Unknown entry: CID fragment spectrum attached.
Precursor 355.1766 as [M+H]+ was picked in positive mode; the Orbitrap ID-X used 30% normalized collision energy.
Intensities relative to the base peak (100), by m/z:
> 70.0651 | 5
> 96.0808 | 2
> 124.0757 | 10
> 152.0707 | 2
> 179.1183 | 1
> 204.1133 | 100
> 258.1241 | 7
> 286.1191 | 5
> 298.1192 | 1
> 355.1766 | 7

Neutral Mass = 354.1692
Fragments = 286.1191 C15H16N3O3+, 258.1241 C14H16N3O2+, 204.1133 C11H14N3O+, 124.0757 C7H10NO+, 70.0651 C4H8N+
Formula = C19H22N4O3
Smiles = C1(N2CC(c3nc(-c4cc5c([nH]c4=O)C(C)CCC5)no3)CC2=O)CC1
